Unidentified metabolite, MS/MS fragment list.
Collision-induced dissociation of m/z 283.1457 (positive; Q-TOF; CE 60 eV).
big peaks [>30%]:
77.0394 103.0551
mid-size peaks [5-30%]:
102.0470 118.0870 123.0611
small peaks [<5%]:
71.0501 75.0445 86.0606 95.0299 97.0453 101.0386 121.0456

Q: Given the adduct [M+H]+, what is the neutral mass? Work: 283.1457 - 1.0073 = 282.1384 Da.
Formula: C14H19FN2O3, +1.6 ppm, RDBE 6 (one of 23 candidates at 10 ppm).
Interpretation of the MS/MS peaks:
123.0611 C8H8F+, loss of C6H12N2O3
121.0456 C8H6F+, loss of C6H14N2O3
118.0870 C5H12NO2+, loss of C9H8FNO
101.0386 C8H5+, loss of C6H15FN2O3
97.0453 C6H6F+, loss of C8H14N2O3
95.0299 C6H4F+, loss of C8H16N2O3
Structure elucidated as COC1COCC1NC(=O)NC(C)c1ccc(F)cc1; its formula is C14H19FN2O3.
